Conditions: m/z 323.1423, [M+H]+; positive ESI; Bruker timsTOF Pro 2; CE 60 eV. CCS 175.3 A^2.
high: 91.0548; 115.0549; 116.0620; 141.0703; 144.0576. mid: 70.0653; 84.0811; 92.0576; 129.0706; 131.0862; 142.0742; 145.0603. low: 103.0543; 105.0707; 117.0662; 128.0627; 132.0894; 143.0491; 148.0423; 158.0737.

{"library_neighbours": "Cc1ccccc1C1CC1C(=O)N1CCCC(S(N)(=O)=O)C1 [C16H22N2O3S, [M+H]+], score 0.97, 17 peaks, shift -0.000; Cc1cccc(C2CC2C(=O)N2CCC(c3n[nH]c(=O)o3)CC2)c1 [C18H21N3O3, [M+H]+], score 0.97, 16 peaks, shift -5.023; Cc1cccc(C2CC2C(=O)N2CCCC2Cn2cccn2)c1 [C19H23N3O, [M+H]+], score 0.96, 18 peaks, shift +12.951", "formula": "C16H22N2O3S", "fragments": "144.0576 C10H8O+, 141.0703 C11H9+, 116.0620 C9H8+, 115.0549 C9H7+, 91.0548 C7H7+", "name": "{1-[2-(2-methylphenyl)cyclopropanecarbonyl]pyrrolidin-2-yl}methanesulfonamide", "smiles": "C1(C(=O)N2CCCC2CS(N)(=O)=O)CC1c1ccccc1C"}
